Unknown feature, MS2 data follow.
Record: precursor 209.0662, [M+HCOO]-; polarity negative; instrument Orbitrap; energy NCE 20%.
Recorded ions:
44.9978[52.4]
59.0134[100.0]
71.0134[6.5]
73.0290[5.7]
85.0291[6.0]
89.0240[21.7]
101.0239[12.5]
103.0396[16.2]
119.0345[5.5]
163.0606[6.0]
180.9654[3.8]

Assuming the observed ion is [M+HCOO]-, M is 209.0662 - 44.9982 = 164.0680 Da.
The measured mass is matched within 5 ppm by C6H12O5 alone (-2.9 ppm, RDBE 1).
So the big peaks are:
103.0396 C4H7O3-, loss of C3H6O4
101.0239 C4H5O3-, loss of C3H8O4
89.0240 C3H5O3-, loss of C4H8O4
59.0134 C2H3O2-, loss of C5H10O5; acetate or sugar cross-ring ion
44.9978 CHO2-, loss of C6H12O5
Compound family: Organooxygen compounds / Carbohydrates and carbohydrate conjugates
The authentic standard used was alpha-L-Rhamnose, C6H12O5, SMILES CC1OC(O)C(O)C(O)C1O.
